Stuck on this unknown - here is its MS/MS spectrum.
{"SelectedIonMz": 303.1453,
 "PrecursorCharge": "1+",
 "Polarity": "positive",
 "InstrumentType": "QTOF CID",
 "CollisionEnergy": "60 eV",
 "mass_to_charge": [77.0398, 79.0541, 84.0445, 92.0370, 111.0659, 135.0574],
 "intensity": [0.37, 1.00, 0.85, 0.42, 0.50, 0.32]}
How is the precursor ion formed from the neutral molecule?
[M+H]+
What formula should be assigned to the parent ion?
C15H19N4O3+
Annotate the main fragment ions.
92.0370 C5H4N2+; 84.0445 C4H6NO+; 79.0541 C6H7+; 77.0398 C6H5+
Fragment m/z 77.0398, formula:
C6H5+
Which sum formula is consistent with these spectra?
C15H18N4O3
RDB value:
9
What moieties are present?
lactam; methoxy; pyridine
Give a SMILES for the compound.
c1(-c2noc(C3(C(C)C)CNC(=O)C3)n2)cccnc1OC
